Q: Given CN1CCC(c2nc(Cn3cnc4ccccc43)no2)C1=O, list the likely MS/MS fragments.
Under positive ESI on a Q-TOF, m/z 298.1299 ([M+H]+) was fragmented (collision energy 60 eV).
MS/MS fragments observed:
strong (>30%): 77.039 [C6H5+] 104.050 118.053 [C7H6N2+] 131.061 [C8H7N2+]
medium (5-30%): 119.060 [C7H7N2+] 125.072 [C6H9N2O+] 146.072 [C8H8N3+] 158.072
CCS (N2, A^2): 168.4
